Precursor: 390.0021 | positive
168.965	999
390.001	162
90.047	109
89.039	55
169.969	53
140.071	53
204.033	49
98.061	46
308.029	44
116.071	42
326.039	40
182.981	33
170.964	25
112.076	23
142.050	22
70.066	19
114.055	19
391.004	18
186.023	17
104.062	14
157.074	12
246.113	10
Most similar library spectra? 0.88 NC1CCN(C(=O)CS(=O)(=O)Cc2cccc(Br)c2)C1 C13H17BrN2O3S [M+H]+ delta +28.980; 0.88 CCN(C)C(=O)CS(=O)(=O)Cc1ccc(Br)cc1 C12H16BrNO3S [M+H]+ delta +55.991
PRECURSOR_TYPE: [M+H]+
Determine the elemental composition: C14H16BrNO5S
Main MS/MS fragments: 204.033 C7H10NO4S+, 168.965 C7H6Br+, 140.071 C7H10NO2+, 90.047 C7H6+, 89.039 C7H5+
Any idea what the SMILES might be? O=C(O)C1CCN(C(=O)CS(=O)(=O)Cc2cccc(Br)c2)C1
Instrument: Bruker timsTOF Pro 2
Energy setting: stepped 20/40/60 eV
Collision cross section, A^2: 170.3
